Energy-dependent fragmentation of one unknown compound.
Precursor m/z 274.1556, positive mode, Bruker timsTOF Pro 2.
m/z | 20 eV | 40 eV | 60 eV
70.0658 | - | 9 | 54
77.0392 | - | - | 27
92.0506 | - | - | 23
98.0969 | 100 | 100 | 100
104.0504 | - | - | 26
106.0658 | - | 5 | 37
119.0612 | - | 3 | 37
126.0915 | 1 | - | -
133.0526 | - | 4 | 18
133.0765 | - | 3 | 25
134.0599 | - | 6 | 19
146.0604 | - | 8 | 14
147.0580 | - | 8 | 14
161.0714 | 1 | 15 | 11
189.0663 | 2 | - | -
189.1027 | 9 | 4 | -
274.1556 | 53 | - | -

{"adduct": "[M+H]+", "fragments": "161.0714 C9H9N2O+; 146.0604 C9H8NO+; 134.0599 C8H8NO+; 133.0765 C8H9N2+; 133.0526 C8H7NO+; 119.0612 C7H7N2+; 106.0658 C7H8N+; 104.0504 C7H6N+", "formula": "C15H19N3O2", "smiles": "CCN(CC(=O)Nc1ccc2c(c1)CC(=O)N2)C1CC1"}
